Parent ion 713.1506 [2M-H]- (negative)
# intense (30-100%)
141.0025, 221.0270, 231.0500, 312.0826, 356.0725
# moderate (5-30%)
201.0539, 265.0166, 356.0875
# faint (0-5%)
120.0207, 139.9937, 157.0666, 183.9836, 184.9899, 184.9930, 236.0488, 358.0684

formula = C17H15N3O4S
fragments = 141.0025 C6H5O2S-
groups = carboxylic acid; sulfonamide; benzene ring; pyrazole
smiles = O=C(O)c1ccc(S(=O)(=O)Nc2cnn(Cc3ccccc3)c2)cc1
instrument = Bruker timsTOF Pro 2
collision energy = 60 eV
ccs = 244.7
